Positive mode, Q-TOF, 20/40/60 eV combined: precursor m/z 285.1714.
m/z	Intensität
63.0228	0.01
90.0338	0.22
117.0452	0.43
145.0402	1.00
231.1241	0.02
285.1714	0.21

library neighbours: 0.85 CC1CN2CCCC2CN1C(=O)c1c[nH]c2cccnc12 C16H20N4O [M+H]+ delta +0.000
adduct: [M+H]+
neutral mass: 284.1637
formula: C16H20N4O
fragments: 145.0402 C8H5N2O+; 117.0452 C7H5N2+
rdbe: 9
smiles: N1(CC2CC2)CCN(C(=O)c2ccc3[nH]ncc3c2)CC1
